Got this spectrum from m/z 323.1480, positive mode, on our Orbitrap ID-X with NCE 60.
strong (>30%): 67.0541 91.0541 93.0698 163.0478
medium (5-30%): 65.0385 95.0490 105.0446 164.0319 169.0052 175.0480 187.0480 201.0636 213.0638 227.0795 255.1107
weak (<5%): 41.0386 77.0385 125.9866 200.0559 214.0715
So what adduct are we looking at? [M+H]+. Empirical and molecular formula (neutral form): C16H17F3N4. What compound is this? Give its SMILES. c1ccnn1C1CC2CCC(C1)N2c1cc(C(F)(F)F)ccn1.
